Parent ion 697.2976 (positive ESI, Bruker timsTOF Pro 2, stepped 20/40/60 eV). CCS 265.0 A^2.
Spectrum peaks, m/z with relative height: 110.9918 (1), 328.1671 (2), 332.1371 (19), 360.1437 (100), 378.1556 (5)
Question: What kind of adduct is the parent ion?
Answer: [2M+Na]+
Question: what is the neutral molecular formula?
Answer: C18H19N5O2
Question: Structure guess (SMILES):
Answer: CC(C)(C)c1ccc(O)c(NC(=O)c2cccc(-n3cnnn3)c2)c1
